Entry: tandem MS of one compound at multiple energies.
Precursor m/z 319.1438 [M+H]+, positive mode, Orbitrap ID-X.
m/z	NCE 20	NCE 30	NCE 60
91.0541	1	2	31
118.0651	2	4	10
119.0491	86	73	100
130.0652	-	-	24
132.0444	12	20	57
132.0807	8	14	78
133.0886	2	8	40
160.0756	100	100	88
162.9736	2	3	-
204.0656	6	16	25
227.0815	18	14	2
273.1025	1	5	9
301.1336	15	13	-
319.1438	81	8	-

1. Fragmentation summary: 301.1336 C20H17N2O+; 227.0815 C13H11N2O2+; 160.0756 C10H10NO+; 133.0886 C9H11N+; 132.0807 C9H10N+; 132.0444 C8H6NO+; 130.0652 C9H8N+; 91.0541 C7H7+
2. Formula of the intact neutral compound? C20H18N2O2
3. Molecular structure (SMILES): C1CCc2ccccc2N1C(=O)c1cc(-c2ccc(C)cc2)on1
